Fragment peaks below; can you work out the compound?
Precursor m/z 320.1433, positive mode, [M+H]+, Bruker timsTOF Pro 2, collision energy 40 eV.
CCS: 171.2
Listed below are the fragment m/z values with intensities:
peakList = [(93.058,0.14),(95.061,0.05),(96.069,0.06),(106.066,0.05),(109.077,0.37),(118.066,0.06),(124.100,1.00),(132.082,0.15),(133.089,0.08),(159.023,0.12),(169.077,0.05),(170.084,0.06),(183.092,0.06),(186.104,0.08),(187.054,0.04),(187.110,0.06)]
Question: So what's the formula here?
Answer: C16H21N3O2S
Question: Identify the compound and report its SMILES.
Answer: C=CCN(c1ccccc1)S(=O)(=O)c1c(C)nn(CC)c1C
